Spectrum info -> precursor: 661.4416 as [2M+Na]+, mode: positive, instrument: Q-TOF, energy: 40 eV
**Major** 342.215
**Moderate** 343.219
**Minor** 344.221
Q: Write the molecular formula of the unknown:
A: C18H29N3O2
Q: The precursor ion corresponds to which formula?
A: C36H58N6NaO4+
